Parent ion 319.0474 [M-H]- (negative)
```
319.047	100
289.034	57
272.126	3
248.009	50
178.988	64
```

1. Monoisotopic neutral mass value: 320.0539
2. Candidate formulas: C13H12ClF3N2O2 (+2.3 ppm), C11H16F4O2S2 (+5.9 ppm), C10H21ClO5S2 (+8.7 ppm), C9H17FO9S (-9.5 ppm); 87 CHNOPSFCl formulas within 10 ppm
3. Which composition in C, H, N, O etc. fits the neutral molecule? C13H12ClF3N2O2
4. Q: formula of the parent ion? C13H11ClF3N2O2-
5. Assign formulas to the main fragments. 289.034 C12H9ClF3N2O-; 248.009 C10H6ClF3NO-; 178.988 C7H3ClF3-
6. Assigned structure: CC(=O)N1CC(NC(=O)c2cc(Cl)cc(C(F)(F)F)c2)C1
7. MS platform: Bruker timsTOF Pro 2
8. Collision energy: 20/40/60 eV combined
